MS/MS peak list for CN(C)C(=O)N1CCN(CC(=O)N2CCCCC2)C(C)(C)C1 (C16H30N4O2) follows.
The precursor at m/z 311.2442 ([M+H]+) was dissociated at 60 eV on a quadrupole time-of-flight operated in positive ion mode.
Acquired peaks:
+++ over 30%: m/z 72.044 [C3H6NO+] 153.103 [C8H13N2O+] 169.134 [C9H17N2O+]
++ 5 to 30%: m/z 85.076 [C4H9N2+] 96.081 [C6H10N+] 98.097 [C6H12N+] 113.071 [C5H9N2O+] 115.088 [C5H11N2O+] 124.076 [C7H10NO+] 125.108 [C7H13N2+]
+ up to 5%: m/z 81.045 [C4H5N2+] 82.065 [C5H8N+] 84.081 [C5H10N+] 86.097 [C5H12N+] 94.065 [C6H8N+]
